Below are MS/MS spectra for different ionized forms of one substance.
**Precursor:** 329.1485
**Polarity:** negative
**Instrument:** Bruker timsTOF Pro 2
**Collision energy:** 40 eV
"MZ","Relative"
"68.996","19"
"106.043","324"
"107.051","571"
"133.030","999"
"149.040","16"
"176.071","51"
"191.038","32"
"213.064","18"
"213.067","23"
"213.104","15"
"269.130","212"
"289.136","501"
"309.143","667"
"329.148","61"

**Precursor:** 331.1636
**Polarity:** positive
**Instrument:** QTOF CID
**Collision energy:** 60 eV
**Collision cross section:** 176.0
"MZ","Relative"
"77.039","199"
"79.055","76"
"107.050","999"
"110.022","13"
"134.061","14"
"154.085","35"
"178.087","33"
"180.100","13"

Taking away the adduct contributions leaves 330.1558 from 329.1485 as [M-H]-; 330.1563 from 331.1636 as [M+H]+.
Question: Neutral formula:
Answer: C16H21F3N2O2
Question: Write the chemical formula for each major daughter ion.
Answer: from the [M+H]+ precursor, 178.087 C10H12NO2+, 154.085 C6H11F3N+, 79.055 C6H7+, 77.039 C6H5+
Question: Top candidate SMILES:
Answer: CC1(C)CN(CC(F)(F)F)CCN1C(=O)Cc1cccc(O)c1
Question: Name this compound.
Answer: 1-[2,2-dimethyl-4-(2,2,2-trifluoroethyl)piperazin-1-yl]-2-(3-hydroxyphenyl)ethan-1-one
